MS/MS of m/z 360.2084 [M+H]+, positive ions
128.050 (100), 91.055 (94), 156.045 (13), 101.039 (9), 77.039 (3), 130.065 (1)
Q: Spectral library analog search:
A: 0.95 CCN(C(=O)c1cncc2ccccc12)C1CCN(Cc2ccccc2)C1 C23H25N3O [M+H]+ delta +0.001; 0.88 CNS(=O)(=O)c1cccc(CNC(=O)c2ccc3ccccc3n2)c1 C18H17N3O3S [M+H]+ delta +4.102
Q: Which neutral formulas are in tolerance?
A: C23H25N3O (+3.8 ppm), C10H27F2N9OS (-4.5 ppm), C12H31ClFN7S (-6.4 ppm), C17H30ClN3O3 (+9.9 ppm); 38 CHNOPSFCl formulas within 10 ppm
Q: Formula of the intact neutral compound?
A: C23H25N3O
Q: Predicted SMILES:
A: CCC1CN(C(=O)c2cncc3ccccc23)CCN1Cc1ccccc1
Q: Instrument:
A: Bruker timsTOF Pro 2
Q: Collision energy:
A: 60 eV
Q: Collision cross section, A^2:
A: 192.0
